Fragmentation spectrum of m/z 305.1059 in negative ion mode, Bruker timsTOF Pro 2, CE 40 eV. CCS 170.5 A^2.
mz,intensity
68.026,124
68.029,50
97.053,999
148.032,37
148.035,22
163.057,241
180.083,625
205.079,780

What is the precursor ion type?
[M-H]-
Parent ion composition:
C14H14FN4O3-
Which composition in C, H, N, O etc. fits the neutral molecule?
C14H15FN4O3
Report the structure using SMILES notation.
CC(CC(=O)Nc1ncn(CC(=O)O)n1)c1ccc(F)cc1
